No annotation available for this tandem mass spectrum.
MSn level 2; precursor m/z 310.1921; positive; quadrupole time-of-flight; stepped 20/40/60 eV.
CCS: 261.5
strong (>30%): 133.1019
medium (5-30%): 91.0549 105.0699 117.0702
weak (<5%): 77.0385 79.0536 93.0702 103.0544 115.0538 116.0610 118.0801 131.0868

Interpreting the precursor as [M+H]+ gives M = 310.1921 - 1.0073, i.e. 309.1848 Da.
The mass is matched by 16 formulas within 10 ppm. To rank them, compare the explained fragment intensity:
C16H24FN3O2 -1.4 ppm, 100%
C16H27N3OS -8.6 ppm, 100%
C19H23N3O +2.3 ppm, 98%
In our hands C19H23N3O and C16H24FN3O2 covered the product ions equally; we went with C19H23N3O (+2.3 ppm, RDBE 10).
Fragment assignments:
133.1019 C10H13+, loss of C9H11N3O
117.0702 C9H9+, loss of C10H15N3O
115.0538 C9H7+, loss of C10H17N3O
105.0699 C8H9+, loss of C11H15N3O
103.0544 C8H7+, loss of C11H17N3O
91.0549 C7H7+, loss of C12H17N3O; benzyl/tropylium
Which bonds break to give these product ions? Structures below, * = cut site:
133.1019 *Cc1c(C)cc(C)cc1C
117.0702 *c1c(C)cc(C)cc1C
Pretty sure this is CCc1nn(Cc2c(C)cc(C)cc2C)c(=O)c(C#N)c1CC - formula checks out as C19H23N3O.
